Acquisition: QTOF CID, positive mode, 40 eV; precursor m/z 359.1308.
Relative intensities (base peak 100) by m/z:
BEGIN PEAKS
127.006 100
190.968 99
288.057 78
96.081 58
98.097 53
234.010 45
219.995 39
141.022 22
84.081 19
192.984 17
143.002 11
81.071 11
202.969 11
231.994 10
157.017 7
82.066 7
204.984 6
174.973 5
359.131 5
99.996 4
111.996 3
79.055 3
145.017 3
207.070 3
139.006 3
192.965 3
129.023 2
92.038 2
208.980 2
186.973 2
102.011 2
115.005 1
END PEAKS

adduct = [M+H]+
neutral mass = 358.1230
precursor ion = C15H24ClN4O2S+
fragments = 288.057 C11H15ClN3O2S+; 190.968 C5H4ClN2O2S+; 127.006 C5H4ClN2+
neutral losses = C4H9N (pyrrolidine) to 288.057
formula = C15H23ClN4O2S
rdbe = 6
groups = tertiary amine; aniline nitrogen; sulfonamide; pyridine; pyrrolidine; aryl chloride
smiles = Nc1ncc(Cl)cc1S(=O)(=O)N1CCCCC(N2CCCC2)C1
name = 5-chloro-3-{[3-(pyrrolidin-1-yl)azepan-1-yl]sulfonyl}pyridin-2-amine
